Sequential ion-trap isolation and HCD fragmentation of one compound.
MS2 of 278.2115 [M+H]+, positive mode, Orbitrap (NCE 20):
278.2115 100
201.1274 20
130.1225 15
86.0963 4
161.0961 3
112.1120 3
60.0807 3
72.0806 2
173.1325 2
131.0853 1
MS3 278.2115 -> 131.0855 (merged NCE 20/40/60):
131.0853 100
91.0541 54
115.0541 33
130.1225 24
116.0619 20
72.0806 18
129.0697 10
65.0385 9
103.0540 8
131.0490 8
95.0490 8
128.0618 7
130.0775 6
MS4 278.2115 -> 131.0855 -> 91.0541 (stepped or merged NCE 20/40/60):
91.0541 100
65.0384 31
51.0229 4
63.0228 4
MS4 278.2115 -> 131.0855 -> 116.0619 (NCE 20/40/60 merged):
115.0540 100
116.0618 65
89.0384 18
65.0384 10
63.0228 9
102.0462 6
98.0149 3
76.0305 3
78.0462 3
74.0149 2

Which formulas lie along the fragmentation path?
C17H28NO2+ -(C7H17NO2)-> C10H11+ -(C3H4)-> C7H7+
C17H28NO2+ -(C7H17NO2)-> C10H11+ -(CH3)-> C9H8+
{"formula": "C17H27NO2", "class": "Indanes", "name": "Zenidolol", "smiles": "Cc1ccc(OCC(O)C(C)NC(C)C)c2c1CCC2"}
